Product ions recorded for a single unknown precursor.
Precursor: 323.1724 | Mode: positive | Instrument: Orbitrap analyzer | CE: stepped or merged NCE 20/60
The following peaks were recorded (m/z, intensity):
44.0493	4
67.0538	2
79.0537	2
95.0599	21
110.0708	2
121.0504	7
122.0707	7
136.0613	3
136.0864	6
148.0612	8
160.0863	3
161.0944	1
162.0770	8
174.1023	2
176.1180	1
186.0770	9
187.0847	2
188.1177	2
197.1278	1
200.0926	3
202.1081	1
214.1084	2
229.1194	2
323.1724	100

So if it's [M+H]+, the molecule itself is 323.1724 - 1.0073 = 322.1651 Da.
5 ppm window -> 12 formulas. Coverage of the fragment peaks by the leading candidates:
C16H18N8 -1.0 ppm, 99%
C15H22N4O4 +3.2 ppm, 61%
C13H19FN8O -4.5 ppm, 99%
Coverage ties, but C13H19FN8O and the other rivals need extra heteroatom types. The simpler C16H18N8 is right (-1.0 ppm; RDBE 12).
Proposed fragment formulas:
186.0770 C9H8N5+, loss of C7H11N3
162.0770 C7H8N5+, loss of C9H11N3
148.0612 C6H6N5+, loss of C10H13N3
136.0864 C7H10N3+, loss of C9H9N5
122.0707 C6H8N3+, loss of C10H11N5
121.0504 C5H5N4+, loss of C11H14N4
95.0599 C5H7N2+, loss of C11H12N6
Output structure Cc1cc(N2CC3CN(c4ncnc5nc[nH]c45)CC3C2)ncn1, formula C16H18N8.
